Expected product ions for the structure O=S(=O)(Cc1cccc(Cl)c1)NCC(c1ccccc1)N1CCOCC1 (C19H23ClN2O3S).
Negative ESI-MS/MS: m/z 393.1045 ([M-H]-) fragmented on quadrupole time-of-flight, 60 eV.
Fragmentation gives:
63.9624,37 = O2S-; 64.9711,100 = HO2S-; 77.9648,4 = NO2S-; 78.9734,76 = HNO2S-; 91.9812,76 = CH2NO2S-; 116.0499,16 = C8H6N-; 118.0663,51 = C8H8N-; 124.0228,2 = C6H6NS-; 125.0154,19; 203.9848,5; 203.9935,2
